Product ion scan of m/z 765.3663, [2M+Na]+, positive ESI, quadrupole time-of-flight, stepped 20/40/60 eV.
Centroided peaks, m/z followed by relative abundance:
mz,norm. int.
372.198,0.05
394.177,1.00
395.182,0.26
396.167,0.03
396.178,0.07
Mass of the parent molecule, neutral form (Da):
371.1879
Proposed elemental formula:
C17H29N3O4S
